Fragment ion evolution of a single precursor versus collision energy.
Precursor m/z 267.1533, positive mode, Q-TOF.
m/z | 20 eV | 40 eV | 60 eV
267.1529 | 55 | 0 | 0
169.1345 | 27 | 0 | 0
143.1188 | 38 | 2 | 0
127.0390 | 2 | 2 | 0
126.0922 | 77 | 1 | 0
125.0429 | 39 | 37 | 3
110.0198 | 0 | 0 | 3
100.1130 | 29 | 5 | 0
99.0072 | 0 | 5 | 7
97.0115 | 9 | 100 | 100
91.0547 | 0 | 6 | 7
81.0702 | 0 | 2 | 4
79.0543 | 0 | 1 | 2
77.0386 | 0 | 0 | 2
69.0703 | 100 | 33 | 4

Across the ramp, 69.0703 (C5H9+) is the base peak at the low end and 97.0115 (C5H5S+) at the high end.
adduct: [M+H]+
fragments: 169.1345 C9H17N2O+; 143.1188 C7H15N2O+; 126.0922 C7H12NO+; 125.0429 C7H9S+; 100.1130 C6H14N+; 97.0115 C5H5S+; 69.0703 C5H9+
formula: C14H22N2OS
smiles: c1cc(CC(C)NC(=O)N(C)CC2CCC2)cs1
